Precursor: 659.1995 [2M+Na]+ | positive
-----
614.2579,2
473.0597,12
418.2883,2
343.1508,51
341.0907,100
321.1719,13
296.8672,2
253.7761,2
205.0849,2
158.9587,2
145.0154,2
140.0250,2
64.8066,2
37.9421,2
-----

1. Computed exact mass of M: 318.1038
2. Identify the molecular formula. C16H18N2O3S
3. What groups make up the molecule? amide; sulfone; benzene ring; pyridine
4. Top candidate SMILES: Cc1ccc2cc(C(=O)N(C)C3CCS(=O)(=O)C3)ccc2n1
5. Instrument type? Bruker timsTOF Pro 2
6. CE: 20 eV
